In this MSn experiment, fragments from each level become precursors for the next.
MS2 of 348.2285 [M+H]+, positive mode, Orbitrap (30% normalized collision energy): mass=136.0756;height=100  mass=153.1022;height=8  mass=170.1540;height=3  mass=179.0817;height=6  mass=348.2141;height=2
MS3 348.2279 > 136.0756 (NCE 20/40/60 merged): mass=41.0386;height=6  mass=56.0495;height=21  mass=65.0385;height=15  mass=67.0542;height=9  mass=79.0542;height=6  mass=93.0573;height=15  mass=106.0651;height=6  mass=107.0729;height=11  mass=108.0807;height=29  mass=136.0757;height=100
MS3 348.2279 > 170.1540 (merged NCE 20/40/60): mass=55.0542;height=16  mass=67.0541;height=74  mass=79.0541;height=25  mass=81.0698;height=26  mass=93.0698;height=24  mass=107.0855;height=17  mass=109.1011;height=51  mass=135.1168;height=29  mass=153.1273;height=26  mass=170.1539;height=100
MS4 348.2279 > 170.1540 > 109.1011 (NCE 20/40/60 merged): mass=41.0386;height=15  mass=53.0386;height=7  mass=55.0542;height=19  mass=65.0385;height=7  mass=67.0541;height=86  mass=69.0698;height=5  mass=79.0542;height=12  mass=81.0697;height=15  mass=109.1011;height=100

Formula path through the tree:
C19H30N3O3+ -(C11H20N2O2)-> C8H10NO+
C19H30N3O3+ -(C9H10N2O2)-> C10H20NO+ -(C2H7NO)-> C8H13+
{"formula": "C19H29N3O3", "smiles": "Cc1ccc(CNC(=O)NC2CCC3(CCOCC3)CC2)c(=O)n1C"}
